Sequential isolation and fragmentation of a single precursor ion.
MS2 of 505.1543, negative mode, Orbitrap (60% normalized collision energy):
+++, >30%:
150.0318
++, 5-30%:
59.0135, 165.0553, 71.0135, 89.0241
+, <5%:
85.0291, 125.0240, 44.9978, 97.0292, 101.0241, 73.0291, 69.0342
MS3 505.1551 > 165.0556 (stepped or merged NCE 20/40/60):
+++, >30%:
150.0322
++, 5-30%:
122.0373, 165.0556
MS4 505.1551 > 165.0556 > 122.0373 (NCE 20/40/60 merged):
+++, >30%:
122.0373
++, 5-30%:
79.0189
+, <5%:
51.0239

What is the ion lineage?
C21H29O14- -(C12H20O11)-> C9H9O3- -(C2H3O)-> C7H6O2-
Adduct	[M+HCOO]-
Formula	C20H28O12
Name	Neolloydosin
Smiles	OC1C(Oc2ccc(C(C)=O)cc2OC)OC(COC2OCC(O)C(O)C2O)C(O)C1O
